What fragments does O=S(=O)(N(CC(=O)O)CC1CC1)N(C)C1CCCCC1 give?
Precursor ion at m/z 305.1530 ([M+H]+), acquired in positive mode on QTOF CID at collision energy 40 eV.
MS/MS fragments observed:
76.0392=100
81.0696=6
83.0852=49
84.0807=28
88.0393=30
93.9962=19
109.9919=3
112.1116=2
114.0556=3
123.0229=92
125.0184=5
130.0863=17
